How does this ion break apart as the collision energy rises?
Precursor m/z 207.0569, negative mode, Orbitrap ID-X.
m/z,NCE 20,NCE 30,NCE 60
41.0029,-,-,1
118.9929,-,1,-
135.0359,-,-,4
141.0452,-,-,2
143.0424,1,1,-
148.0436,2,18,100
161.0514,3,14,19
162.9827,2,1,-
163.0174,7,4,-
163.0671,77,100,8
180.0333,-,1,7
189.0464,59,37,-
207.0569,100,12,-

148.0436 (C8H5FN2-) becomes the base peak at high energy, while 207.0569 (C10H8FN2O2-) holds that role at low energy.
- Which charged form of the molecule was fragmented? [M-H]-
- Identify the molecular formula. C10H9FN2O2
- Which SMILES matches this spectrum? O=C(O)CCc1nc2c(F)cccc2[nH]1
